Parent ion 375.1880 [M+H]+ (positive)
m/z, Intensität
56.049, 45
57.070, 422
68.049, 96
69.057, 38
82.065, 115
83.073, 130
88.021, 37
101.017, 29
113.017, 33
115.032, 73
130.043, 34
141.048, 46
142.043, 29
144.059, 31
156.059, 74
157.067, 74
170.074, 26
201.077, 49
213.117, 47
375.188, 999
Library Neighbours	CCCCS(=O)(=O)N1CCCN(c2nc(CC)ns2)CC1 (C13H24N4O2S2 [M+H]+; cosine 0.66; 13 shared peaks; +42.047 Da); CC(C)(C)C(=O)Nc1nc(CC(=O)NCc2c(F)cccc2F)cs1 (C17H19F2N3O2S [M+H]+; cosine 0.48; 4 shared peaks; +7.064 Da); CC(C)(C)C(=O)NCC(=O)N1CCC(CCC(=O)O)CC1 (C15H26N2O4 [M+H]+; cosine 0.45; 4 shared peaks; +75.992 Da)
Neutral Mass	374.1810
Formula	C16H30N4O2S2
Smiles	CCc1nsc(N2CCCN(S(=O)(=O)CCCC(C)(C)C)CC2)n1
Instrument	Orbitrap ID-X, MSn scans merged into one pseudo-MS2
Collision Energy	NCE 20/40/45/60 merged
